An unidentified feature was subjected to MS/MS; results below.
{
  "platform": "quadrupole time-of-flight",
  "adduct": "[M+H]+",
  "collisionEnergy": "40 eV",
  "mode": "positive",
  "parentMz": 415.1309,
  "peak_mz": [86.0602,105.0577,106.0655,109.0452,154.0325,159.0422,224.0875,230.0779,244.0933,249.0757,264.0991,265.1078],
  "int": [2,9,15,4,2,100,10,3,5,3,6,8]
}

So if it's [M+H]+, the molecule itself is 415.1309 - 1.0073 = 414.1236 Da.
Accurate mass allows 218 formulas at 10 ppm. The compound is C19H21F3N2O3S (+2.7 ppm, 9 rings plus double bonds).
Reading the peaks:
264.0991 C15H13F3N+, loss of C4H9NO3S
244.0933 C15H12F2N+, loss of C4H10FNO3S
224.0875 C15H11FN+, loss of C4H11F2NO3S
159.0422 C8H6F3+, loss of C11H16N2O3S
109.0452 C7H6F+, loss of C12H16F2N2O3S
106.0655 C7H8N+, loss of C12H14F3NO3S
105.0577 C7H7N+, loss of C12H15F3NO3S
In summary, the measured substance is Cc1ccc(NCc2ccccc2C(F)(F)F)cc1S(=O)(=O)N1CCOCC1, of composition C19H21F3N2O3S.
